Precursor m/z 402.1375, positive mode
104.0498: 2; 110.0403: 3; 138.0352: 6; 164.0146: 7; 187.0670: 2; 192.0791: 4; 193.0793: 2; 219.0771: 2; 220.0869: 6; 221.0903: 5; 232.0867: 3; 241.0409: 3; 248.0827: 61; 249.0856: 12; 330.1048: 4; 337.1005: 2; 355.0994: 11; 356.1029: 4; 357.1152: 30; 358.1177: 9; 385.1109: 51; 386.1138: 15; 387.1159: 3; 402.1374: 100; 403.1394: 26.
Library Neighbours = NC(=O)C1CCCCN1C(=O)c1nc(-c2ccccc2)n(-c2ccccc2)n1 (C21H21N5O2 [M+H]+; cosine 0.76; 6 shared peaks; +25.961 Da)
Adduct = [M+H]+
Formula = C22H16FN5O2
Precursor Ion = C22H17FN5O2+
Fragments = 385.1109 C22H14FN4O2+, 357.1152 C21H14FN4O+, 355.0994 C21H12FN4O+
Groups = amide, benzene ring, pyridine, pyrazole, aryl fluoride
Smiles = c1ccncc1-c1nn(-c2ccccc2)cc1C(=O)Nc1ccc(F)c(C(N)=O)c1
Name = N-(3-carbamoyl-4-fluorophenyl)-1-phenyl-3-(pyridin-3-yl)-1H-pyrazole-4-carboxamide
Instrument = Bruker timsTOF Pro 2
Collision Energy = stepped 20/40/60 eV
Ccs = 195.4
